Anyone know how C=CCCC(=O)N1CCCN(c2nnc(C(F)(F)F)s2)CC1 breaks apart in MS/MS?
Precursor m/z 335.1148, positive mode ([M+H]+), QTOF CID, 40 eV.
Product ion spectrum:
{253.074, 1.00}|{210.032, 0.76}|{182.000, 0.19}|{236.048, 0.15}|{225.043, 0.13}|{196.016, 0.12}
Collision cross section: 163.4
